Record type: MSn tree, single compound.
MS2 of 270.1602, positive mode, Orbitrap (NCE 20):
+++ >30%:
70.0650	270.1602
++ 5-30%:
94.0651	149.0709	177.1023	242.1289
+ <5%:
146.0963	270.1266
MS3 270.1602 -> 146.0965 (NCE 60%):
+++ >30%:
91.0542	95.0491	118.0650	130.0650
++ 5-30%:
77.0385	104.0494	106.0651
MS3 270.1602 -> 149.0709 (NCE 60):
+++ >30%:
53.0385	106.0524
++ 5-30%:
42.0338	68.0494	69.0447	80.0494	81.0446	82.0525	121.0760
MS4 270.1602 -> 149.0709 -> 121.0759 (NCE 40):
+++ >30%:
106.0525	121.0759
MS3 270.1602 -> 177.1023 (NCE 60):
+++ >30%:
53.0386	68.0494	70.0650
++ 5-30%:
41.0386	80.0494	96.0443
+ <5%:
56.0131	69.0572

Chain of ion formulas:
C16H20N3O+ -(C6H8N2O)-> C10H12N+
C16H20N3O+ -(C8H11N)-> C8H9N2O+ -(CO)-> C7H9N2+
C16H20N3O+ -(C6H7N)-> C10H13N2O+
adduct	[M+H]+
formula	C16H19N3O
smiles	N#CC1(CC(=O)N2CCC(Nc3ccccc3)C2)CC1
